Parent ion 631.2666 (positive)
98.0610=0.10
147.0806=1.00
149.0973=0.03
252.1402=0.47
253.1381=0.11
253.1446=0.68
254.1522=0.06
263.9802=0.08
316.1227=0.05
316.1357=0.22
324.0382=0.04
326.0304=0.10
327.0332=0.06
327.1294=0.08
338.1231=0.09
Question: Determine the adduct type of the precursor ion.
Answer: [2M+H]+
Question: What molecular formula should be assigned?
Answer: C18H21NO2S
Question: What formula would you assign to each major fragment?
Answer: 316.1357 C18H22NO2S+; 254.1522 C17H20NO+; 147.0806 C10H11O+
Question: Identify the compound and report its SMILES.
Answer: CS(=O)Cc1cccc(NCCc2ccc3c(c2)CCO3)c1
Question: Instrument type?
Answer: Bruker timsTOF Pro 2
Question: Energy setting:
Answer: 40 eV
Question: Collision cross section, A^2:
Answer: 235.4
